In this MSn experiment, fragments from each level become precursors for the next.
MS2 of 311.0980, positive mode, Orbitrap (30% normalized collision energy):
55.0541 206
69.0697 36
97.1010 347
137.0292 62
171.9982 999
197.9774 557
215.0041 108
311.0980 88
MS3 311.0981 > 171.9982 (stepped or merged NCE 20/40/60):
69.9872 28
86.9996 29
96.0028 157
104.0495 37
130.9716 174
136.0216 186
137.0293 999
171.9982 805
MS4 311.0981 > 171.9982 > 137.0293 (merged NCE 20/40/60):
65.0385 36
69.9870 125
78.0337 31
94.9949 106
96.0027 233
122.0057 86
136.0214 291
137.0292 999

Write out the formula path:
C15H20ClN2OS+ -(C8H13NO)-> C7H7ClNS+ -(Cl)-> C7H7NS+
1. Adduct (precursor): [M+H]+
2. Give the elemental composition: C15H19ClN2OS
3. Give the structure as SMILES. Cn1c(C(=O)NC2CCCCCC2)cc2sc(Cl)cc21
